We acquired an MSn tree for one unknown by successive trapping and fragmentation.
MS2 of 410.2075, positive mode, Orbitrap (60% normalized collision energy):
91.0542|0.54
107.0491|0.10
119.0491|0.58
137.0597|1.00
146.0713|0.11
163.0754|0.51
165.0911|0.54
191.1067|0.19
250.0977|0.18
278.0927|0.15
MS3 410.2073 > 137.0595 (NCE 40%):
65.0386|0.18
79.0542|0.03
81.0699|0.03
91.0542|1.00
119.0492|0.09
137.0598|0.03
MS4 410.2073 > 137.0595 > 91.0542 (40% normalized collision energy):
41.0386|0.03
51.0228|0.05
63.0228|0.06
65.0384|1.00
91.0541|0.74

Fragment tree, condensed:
C23H28N3O4+ -(C15H19N3O2)-> C8H9O2+ -(CH2O2)-> C7H7+
Question: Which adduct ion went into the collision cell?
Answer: [M+H]+
Question: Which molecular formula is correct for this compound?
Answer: C23H27N3O4
Question: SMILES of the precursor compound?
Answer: CCOC(=O)c1nc(NCCc2ccc(OCC)c(OCC)c2)c2ccccc2n1
Question: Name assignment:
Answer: ethyl 4-{[2-(3,4-diethoxyphenyl)ethyl]amino}quinazoline-2-carboxylate
